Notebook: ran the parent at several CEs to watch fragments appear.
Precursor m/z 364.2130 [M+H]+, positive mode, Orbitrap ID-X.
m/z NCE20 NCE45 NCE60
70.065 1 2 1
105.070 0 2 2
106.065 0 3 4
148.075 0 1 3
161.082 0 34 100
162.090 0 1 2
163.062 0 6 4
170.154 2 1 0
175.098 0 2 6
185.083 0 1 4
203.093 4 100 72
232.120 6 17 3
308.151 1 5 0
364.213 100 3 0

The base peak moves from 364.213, C21H26N5O+, at the lowest energy to 161.082, C8H9N4+, at the highest.
Peak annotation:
232.120 C11H14N5O+, 203.093 C10H11N4O+, 161.082 C8H9N4+
Anyone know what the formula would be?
C21H25N5O
Connectivity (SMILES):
Cc1nc2ncnn2c(C)c1CCC(=O)N1CC(C)(C)C1c1ccccc1
